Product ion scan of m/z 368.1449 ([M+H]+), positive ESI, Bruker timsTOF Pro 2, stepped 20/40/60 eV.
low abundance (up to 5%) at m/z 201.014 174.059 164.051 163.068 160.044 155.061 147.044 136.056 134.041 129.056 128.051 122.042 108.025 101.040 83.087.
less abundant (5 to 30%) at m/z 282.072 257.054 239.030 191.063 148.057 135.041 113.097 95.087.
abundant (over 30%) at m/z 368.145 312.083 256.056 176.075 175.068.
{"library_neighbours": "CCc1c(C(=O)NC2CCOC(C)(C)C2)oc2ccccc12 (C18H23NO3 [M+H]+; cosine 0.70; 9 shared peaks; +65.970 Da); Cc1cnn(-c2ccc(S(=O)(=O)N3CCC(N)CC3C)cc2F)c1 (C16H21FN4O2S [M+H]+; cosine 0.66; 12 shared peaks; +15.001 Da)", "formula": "C17H22FN3O3S", "fragments": "312.083 C13H15FN3O3S+; 256.056 C10H11FN3O2S+; 175.068 C10H8FN2+", "smiles": "Cc1cnn(-c2ccc(S(=O)(=O)NC3CCOC(C)(C)C3)cc2F)c1"}
